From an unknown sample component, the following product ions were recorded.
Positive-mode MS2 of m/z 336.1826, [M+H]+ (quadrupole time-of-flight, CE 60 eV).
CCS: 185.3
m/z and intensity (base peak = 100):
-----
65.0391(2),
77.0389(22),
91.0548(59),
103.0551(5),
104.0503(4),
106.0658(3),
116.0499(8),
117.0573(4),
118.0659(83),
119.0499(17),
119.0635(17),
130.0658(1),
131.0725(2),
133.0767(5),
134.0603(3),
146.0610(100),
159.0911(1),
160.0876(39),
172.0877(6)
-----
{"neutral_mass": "335.1746", "formula": "C19H21N5O", "groups": "amide, aniline nitrogen, benzene ring", "smiles": "C(Nc1ccc(C)cc1C(=O)NC)c1nnc(-c2ccccc2)n1C"}
